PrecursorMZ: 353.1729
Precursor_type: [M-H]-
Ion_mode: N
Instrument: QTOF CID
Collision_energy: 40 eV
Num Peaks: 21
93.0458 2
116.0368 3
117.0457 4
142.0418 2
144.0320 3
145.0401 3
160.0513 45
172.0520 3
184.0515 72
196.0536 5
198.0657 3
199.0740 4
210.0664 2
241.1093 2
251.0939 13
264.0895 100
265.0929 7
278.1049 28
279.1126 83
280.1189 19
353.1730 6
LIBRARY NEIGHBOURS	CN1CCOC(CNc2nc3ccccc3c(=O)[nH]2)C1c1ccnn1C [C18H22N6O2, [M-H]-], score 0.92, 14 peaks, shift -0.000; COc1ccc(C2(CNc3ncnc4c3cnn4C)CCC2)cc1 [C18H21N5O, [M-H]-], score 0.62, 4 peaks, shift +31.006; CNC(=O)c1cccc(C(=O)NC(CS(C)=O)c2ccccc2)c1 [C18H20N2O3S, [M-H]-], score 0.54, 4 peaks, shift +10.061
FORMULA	C18H22N6O2
PRECURSOR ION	C18H21N6O2-
SMILES	CN1CCOC(CNc2nc3ccccc3c(=O)[nH]2)C1c1cncn1C
